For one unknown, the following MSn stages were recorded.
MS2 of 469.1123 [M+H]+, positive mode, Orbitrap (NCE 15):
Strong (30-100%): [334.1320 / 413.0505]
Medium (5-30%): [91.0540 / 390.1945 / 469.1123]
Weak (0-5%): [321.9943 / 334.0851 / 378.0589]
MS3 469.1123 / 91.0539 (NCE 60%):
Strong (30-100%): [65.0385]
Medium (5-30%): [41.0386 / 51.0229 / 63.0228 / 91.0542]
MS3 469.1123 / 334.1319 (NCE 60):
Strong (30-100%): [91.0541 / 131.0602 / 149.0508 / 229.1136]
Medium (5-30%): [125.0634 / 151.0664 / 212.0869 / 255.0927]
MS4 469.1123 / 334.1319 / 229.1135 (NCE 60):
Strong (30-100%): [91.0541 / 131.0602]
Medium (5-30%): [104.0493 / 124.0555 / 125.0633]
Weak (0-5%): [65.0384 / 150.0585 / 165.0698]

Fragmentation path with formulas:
C21H27BrFN2O4+, minus C14H20BrFN2O4 gives C7H7+
C21H27BrFN2O4+, minus C4H8Br gives C17H19FN2O4+
Formula	C21H26BrFN2O4
Smiles	CC(C)(C)OC(=O)Nc1cc(Br)c(NCC(O)COCc2ccccc2)cc1F
